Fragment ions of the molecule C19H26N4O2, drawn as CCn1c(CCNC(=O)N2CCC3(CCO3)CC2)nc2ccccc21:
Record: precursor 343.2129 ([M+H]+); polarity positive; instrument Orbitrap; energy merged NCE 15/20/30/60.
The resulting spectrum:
128.107 3
132.068 24
145.076 11
160.100 16
173.108 18
188.082 6
216.113 100
343.213 8
